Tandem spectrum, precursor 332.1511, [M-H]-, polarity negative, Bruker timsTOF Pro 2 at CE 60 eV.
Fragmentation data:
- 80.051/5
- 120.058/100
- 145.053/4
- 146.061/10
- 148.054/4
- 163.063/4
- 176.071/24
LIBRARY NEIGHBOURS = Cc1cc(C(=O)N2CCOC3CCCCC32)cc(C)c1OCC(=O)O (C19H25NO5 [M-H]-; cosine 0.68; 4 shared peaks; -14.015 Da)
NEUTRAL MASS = 333.1576
CANDIDATE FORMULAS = C15H24FNO6 (-1.2 ppm), C19H19N5O (-1.8 ppm), C18H23NO5 (+2.3 ppm); 34 CHNOPSFCl formulas within 10 ppm
FORMULA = C18H23NO5
SMILES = COc1c(C)cc(C(=O)N2CC3COCCC3(C(=O)O)C2)cc1C
